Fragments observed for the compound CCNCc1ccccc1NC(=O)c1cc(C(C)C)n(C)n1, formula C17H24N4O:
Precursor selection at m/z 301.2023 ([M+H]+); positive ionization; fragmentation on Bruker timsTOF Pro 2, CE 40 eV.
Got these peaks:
- > 30 %: 132.045 [C8H6NO+], 137.108 [C8H13N2+], 151.088 [C8H11N2O+]
- 5–30 %: 95.061, 196.088 [C12H10N3+], 214.098 [C12H12N3O+], 256.144 [C15H18N3O+]
- ≤ 5 %: 106.066 [C7H8N+], 122.085 [C7H10N2+], 136.064 [C7H8N2O+]
Ion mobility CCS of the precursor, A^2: 178.5
